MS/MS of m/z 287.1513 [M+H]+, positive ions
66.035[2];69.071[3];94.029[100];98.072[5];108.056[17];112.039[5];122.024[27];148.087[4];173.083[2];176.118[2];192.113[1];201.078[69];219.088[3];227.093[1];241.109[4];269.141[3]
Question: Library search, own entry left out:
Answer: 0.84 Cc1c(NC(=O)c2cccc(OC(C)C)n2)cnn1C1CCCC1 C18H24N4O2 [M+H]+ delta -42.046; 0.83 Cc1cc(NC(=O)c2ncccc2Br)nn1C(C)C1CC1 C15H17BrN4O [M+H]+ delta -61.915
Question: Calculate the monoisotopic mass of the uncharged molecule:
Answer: 286.1430
Question: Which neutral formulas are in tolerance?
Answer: C9H24Cl2N6 (+0.3 ppm), C15H18N4O2 (+3.7 ppm), C9H20F2N4O4 (-4.3 ppm), C12H22ClF3N2 (+5.8 ppm); 23 CHNOPSFCl formulas within 10 ppm
Question: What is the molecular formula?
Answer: C15H18N4O2
Question: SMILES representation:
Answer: n1(C(C)C2CC2)nc(NC(=O)c2cccc(=O)[nH]2)cc1C
Question: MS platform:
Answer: Bruker timsTOF Pro 2
Question: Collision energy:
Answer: 40 eV
